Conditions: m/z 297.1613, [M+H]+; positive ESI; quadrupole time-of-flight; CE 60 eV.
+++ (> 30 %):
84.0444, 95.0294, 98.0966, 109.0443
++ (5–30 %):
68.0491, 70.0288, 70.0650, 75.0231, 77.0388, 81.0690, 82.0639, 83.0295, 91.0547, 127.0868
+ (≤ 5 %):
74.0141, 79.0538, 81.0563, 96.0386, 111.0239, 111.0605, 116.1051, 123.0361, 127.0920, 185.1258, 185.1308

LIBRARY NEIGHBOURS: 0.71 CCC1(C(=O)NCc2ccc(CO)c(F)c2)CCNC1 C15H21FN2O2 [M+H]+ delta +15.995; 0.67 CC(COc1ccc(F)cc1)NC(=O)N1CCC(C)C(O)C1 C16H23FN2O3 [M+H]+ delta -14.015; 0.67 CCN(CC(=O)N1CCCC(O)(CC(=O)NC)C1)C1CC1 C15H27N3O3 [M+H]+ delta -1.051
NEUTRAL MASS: 296.1536
FORMULA: C15H21FN2O3
FRAGMENTS: 109.0443 C7H6F+, 98.0966 C6H12N+, 95.0294 C6H4F+, 84.0444 C4H6NO+, 70.0650 C4H8N+
GROUPS: urea; benzene ring; morpholine; aryl fluoride
SMILES: CC1CN(C(=O)NCCOc2ccc(F)cc2)CC(C)O1
